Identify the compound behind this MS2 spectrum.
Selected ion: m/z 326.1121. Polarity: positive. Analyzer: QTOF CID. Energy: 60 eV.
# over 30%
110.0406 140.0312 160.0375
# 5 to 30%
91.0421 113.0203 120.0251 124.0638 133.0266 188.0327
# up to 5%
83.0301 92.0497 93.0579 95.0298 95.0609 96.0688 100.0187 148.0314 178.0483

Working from [M+H]+: M = 326.1121 - 1.0073 = 325.1048 Da.
Taking C15H14F3N3O2 from the 57 candidates at 10 ppm (+3.1 ppm error, RDBE 9).
My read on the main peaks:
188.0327 C8H5F3NO+, loss of C7H10N2O
160.0375 C7H5F3N+, loss of C8H10N2O2
140.0312 C7H4F2N+, loss of C8H11FN2O2
100.0187 C7H2N+, loss of C8H13F3N2O2
95.0609 C5H7N2+, loss of C10H8F3NO2
91.0421 C6H5N+, loss of C9H10F3N2O2
Structural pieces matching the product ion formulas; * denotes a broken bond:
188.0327 *C(=O)c1ccc(C(F)(F)F)nc1C
160.0375 *c1ccc(C(F)(F)F)nc1C
The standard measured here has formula C15H14F3N3O2 and structure COc1ncc(C)cc1NC(=O)c1ccc(C(F)(F)F)nc1C.
